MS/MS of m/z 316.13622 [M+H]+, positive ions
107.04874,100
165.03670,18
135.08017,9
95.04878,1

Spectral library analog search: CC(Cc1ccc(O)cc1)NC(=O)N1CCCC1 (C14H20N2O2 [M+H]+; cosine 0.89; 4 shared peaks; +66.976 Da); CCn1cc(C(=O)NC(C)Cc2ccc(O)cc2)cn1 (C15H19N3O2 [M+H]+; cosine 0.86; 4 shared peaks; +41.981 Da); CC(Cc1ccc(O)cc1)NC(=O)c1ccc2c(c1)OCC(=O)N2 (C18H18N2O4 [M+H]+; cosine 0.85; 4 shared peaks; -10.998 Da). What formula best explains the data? C18H21NO2S. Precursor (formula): C18H22NO2S+. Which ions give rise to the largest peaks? 165.03670 C9H9OS+; 135.08017 C9H11O+; 107.04874 C7H7O+. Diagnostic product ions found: 107.04874 = hydroxybenzyl. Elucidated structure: CCOc1ccc(CNC(=O)c2cc3c(s2)CCCC3)cc1. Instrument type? Orbitrap ID-X. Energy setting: NCE 60.
